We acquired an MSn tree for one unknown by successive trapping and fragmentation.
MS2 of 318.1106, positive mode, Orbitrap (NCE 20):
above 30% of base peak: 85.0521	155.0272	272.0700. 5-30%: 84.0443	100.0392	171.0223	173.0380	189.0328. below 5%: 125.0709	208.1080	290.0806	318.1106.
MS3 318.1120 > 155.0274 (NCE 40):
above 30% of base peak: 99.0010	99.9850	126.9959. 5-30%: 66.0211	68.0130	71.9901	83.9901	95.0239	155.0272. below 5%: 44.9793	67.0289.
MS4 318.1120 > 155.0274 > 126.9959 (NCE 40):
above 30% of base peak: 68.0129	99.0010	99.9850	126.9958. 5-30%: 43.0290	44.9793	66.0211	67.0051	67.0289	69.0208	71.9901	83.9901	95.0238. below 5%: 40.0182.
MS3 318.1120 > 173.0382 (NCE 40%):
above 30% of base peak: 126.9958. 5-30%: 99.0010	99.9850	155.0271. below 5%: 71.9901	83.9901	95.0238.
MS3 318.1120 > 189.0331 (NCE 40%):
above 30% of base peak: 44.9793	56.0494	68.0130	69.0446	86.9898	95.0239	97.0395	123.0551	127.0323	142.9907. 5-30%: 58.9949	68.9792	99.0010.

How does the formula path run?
C12H20N3O5S+ -(C6H11NO3)-> C6H9N2O2S+
C12H20N3O5S+ -(C6H11NO2)-> C6H9N2O3S+
Adduct	[M+H]+
Formula	C12H19N3O5S
Smiles	CCOC(=O)c1cn(CC)nc1S(=O)(=O)N1CCOCC1
